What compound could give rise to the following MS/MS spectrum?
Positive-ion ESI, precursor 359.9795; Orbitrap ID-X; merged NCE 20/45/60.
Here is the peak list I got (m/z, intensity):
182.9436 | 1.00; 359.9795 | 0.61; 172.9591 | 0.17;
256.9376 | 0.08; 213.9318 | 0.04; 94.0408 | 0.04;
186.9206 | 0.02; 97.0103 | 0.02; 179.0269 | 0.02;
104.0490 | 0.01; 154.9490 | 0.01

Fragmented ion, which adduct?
[M+H]+
Anyone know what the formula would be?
C15H10BrN3OS
SMILES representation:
c1(-c2nsc(NC(=O)c3cccc(Br)c3)n2)ccccc1
